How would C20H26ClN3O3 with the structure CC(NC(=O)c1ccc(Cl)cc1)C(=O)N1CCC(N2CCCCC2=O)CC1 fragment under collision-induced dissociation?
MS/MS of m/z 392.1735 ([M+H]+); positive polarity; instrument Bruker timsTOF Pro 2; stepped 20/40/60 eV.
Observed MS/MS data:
183.1498	999	C10H19N2O+
182.0372	43	C9H9ClNO+
166.1234	45	C10H16NO+
138.9949	348	C7H4ClO+
110.9997	51	C6H4Cl+
100.0759	51	C5H10NO+
84.0810	187	C5H10N+
